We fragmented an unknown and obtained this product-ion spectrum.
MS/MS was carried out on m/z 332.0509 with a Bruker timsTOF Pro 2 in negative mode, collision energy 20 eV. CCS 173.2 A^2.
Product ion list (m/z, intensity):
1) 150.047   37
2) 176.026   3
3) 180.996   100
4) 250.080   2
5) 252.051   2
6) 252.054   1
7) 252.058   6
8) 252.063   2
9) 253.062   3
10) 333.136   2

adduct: [M-H]-
formula: C15H12FN3O3S
groups: amide; sulfone; benzene ring; imidazole; aryl fluoride
name: N-(6-fluoro-1H-1,3-benzodiazol-2-yl)-2-methanesulfonylbenzamide
smiles: CS(=O)(=O)c1ccccc1C(=O)Nc1nc2ccc(F)cc2[nH]1
